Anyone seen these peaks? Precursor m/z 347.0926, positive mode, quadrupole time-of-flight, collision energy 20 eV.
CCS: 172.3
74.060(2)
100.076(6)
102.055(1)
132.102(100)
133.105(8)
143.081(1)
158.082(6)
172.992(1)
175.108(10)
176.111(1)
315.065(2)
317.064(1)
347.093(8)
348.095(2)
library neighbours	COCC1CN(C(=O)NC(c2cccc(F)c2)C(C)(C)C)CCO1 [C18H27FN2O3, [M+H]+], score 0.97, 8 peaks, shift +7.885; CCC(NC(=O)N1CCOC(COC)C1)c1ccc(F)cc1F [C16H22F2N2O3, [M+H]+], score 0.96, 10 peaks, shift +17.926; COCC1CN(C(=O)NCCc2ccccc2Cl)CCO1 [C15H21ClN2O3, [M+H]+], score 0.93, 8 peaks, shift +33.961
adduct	[M+H]+
candidate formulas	C15H20Cl2N2O3 (+0.7 ppm), C18H18O5S (-6.3 ppm), C14H17ClF2N4S (+6.6 ppm), C10H20ClFN4O4S (-7.1 ppm); 108 CHNOPSFCl formulas within 10 ppm
formula	C15H20Cl2N2O3
diagnostic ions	100.076 = methylene-morpholinium
groups	methoxy, urea, benzene ring, morpholine, aryl chloride
smiles	COCC1CN(C(=O)NC(C)c2cccc(Cl)c2Cl)CCO1
